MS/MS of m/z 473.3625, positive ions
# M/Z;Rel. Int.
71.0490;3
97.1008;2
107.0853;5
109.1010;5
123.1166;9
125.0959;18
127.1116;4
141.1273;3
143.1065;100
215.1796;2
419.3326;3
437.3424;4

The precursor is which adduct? [M+H-H2O]+
MONOISOTOPIC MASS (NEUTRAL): 490.3658
Formulas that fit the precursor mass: C30H50O5 (-0.1 ppm), C28H52F2O2S (+0.4 ppm), C24H51N4O4P (+2.0 ppm), C31H46N4O (-2.8 ppm), C23H48ClFN8 (-3.4 ppm); 18 CHNOPSFCl formulas within 5 ppm
Proposed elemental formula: C30H50O5
Top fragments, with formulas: 143.1065 C8H15O2+, 125.0959 C8H13O+, 123.1166 C9H15+
Based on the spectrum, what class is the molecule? Lipids and lipid-like molecules > Prenol lipids > Terpene glycosides
Assign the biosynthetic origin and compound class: Terpenoids / Triterpenoids
Molecule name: Cycloastragenol
Which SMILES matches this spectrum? CC(C)(O)C1CCC(C)(C2C(O)CC3(C)C4CC(O)C5C(C)(C)C(O)CCC56CC46CCC23C)O1
Instrument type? Orbitrap ID-X
Collision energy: NCE 20%
